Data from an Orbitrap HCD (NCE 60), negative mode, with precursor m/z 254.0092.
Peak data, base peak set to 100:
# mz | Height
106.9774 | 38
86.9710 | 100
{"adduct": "[M-H]-", "formula": "C11H7F2NO2S", "smiles": "O=C(O)c1sc(-c2ccccc2)nc1C(F)F"}
